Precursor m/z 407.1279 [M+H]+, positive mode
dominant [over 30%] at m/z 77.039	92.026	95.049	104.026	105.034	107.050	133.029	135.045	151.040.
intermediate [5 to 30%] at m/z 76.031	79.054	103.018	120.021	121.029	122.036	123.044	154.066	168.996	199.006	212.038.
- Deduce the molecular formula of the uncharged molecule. C19H22N2O6S
- Functional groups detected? amide; methoxy; sulfonamide; benzene ring
- Name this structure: N-(1,3-dioxaindan-5-yl)-3-(diethylsulfamoyl)-4-methoxybenzamide
- In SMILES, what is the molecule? c1cc2c(cc1NC(=O)c1ccc(OC)c(S(=O)(=O)N(CC)CC)c1)OCO2
- MS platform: Bruker timsTOF Pro 2
- CE: 60 eV
- Collision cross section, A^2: 201.6
